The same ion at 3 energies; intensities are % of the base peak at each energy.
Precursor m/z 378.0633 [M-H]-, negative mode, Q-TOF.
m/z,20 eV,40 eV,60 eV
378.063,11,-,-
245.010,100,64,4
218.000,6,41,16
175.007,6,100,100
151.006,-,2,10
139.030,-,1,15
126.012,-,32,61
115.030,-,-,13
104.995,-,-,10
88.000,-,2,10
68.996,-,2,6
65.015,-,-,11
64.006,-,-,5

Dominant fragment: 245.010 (C10H5ClF3N2-) at low energy, 175.007 (C9H4ClN2-) at high energy.
Fragments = 245.010 C10H5ClF3N2-, 175.007 C9H4ClN2-, 139.030 C9H3N2-
Formula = C18H13ClF3N3O
Name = 1-(4-chlorophenyl)-N-(2-methylphenyl)-5-(trifluoromethyl)-1H-pyrazole-4-carboxamide
Smiles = Cc1ccccc1NC(=O)c1cnn(-c2ccc(Cl)cc2)c1C(F)(F)F
